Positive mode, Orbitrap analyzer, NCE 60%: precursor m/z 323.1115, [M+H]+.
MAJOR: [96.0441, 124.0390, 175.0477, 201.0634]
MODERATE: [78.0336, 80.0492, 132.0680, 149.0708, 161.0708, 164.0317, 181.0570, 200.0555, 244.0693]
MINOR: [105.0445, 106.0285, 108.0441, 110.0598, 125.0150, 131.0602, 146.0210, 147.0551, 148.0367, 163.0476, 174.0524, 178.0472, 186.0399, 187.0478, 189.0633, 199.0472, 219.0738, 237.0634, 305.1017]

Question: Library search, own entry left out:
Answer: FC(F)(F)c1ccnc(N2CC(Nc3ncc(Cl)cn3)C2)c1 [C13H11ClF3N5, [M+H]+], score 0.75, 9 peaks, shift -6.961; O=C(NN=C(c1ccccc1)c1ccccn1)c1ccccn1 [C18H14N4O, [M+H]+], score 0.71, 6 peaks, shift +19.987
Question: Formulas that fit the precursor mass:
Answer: C15H13F3N4O (+0.2 ppm), C8H21F2N4O3PS (+0.7 ppm), C8H20ClFN4O6 (-4.1 ppm); 33 CHNOPSFCl formulas within 5 ppm
Question: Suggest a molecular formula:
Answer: C15H13F3N4O
Question: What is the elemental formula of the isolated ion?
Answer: C15H14F3N4O+
Question: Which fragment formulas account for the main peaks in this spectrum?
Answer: 244.0693 C10H9F3N3O+; 201.0634 C9H8F3N2+; 175.0477 C7H6F3N2+; 161.0708 C9H9N2O+; 80.0492 C5H6N+
Question: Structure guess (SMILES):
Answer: O=C(NC1CN(c2cc(C(F)(F)F)ccn2)C1)c1ccccn1
